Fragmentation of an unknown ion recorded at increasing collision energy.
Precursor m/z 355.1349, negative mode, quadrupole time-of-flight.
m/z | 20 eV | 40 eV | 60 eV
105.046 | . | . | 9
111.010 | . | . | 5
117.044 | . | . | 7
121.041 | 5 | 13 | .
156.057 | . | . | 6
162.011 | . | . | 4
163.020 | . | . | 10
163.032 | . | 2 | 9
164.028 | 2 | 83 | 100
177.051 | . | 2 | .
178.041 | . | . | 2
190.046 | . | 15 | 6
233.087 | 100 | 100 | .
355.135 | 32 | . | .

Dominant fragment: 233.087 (C11H13N4S-) at low energy, 164.028 (C7H6N3S-) at high energy.
Adduct: [M-H]-
Formula: C17H20N6OS
Smiles: Cc1cc2c(N3CCN(C(=O)CCc4c[nH]cn4)CC3)ncnc2s1
